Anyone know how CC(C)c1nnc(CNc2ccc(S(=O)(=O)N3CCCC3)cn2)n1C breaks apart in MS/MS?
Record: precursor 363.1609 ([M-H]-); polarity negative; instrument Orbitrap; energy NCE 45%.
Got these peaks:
55.030 999
123.019 248
137.083 237 C6H9N4-
155.004 211
214.109 225 C11H12N5-
229.133 450
245.128 590
293.095 219 C12H15N5O2S-
